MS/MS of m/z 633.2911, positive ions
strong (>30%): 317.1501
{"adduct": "[2M+H]+", "formula": "C17H20N2O4", "rdbe": "9", "instrument": "Bruker timsTOF Pro 2", "collision_energy": "20 eV", "ccs": "233.3"}
